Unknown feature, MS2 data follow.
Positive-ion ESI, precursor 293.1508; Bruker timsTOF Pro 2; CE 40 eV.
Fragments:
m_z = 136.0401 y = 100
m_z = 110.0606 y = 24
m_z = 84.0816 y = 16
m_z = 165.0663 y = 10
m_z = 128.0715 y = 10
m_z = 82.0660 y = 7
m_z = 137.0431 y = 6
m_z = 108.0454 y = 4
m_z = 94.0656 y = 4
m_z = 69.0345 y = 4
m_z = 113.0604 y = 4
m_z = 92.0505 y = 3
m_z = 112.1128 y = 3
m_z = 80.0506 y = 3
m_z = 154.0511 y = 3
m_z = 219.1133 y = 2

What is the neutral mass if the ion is [M+H]+? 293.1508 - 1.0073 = 292.1435 Da.
My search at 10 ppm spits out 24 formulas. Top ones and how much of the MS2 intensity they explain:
C8H20N8O2S +1.8 ppm, 41%
C15H20N2O4 +4.2 ppm, 94%
C9H21N6O3P +7.7 ppm, 44%
C8H17FN8O3 +9.4 ppm, 44%
Highest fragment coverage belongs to C15H20N2O4, which deviates by +4.2 ppm and has RDBE 7.
Working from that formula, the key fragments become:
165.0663 C8H9N2O2+, loss of C7H12O2
136.0401 C7H6NO2+, loss of C8H15NO2
128.0715 C6H10NO2+, loss of C9H11NO2
110.0606 C6H8NO+, loss of C9H13NO3
84.0816 C5H10N+, loss of C10H11NO4; tetrahydropyridinium (piperidine type)
Bond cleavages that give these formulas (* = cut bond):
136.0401 *C(=O)c1cc(C2CC2)on1
128.0715 *OC(=O)C1CCN(*)CC1
110.0606 *c1cc(C2CC2)on1
84.0816 *C1CCN(*)CC1
Candidate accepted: CCOC(=O)C1CCN(C(=O)c2cc(C3CC3)on2)CC1, C15H20N2O4.
